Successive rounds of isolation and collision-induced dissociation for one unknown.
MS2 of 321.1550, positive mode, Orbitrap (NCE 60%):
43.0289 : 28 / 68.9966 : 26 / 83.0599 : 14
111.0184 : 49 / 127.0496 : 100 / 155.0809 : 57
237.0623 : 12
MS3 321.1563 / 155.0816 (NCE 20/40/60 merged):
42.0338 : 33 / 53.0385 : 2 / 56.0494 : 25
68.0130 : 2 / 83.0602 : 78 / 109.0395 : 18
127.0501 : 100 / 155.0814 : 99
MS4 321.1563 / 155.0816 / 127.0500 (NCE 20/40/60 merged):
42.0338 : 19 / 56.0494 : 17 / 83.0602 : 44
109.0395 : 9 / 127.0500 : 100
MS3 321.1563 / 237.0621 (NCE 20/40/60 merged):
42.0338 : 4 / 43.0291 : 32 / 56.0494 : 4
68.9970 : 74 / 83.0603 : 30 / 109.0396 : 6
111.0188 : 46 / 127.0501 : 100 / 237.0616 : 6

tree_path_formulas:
C15H21N4O4+, minus C8H10N2O2 gives C7H11N2O2+, minus C2H4 gives C5H7N2O2+
1. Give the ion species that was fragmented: [M+H]+
2. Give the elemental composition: C15H20N4O4
3. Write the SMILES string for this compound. CCOC(=O)c1cnn(-c2nc(OCC)cc(OCC)n2)c1C
